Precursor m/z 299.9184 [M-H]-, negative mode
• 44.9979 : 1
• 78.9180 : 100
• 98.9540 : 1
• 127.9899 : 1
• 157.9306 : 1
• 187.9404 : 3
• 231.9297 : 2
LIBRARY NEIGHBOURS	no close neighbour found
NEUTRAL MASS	300.9254
FORMULA	C9H5BrClN3O2
PRECURSOR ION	C9H4BrClN3O2-
CLASS	Pyrazolylpyridines
SMILES	O=C(O)c1cc(Br)nn1-c1ncccc1Cl
INSTRUMENT	Orbitrap ID-X, MSn scans merged into one pseudo-MS2
COLLISION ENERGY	stepped or merged NCE 15/20/40/60
